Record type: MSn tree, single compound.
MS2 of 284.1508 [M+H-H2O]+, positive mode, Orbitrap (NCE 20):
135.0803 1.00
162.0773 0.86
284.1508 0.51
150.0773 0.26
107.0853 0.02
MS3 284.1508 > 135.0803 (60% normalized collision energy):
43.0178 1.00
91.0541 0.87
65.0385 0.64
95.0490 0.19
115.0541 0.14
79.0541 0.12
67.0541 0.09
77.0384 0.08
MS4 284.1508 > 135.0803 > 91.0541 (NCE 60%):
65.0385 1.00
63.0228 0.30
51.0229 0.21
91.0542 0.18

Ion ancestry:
C15H18N5O+ -(C6H7N5)-> C9H11O+ -(C2H4O)-> C7H7+
Q: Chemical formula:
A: C15H19N5O2
Q: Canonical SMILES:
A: Cc1cc(C(O)CCNc2ncnc3c2ncn3C)c(C)o1
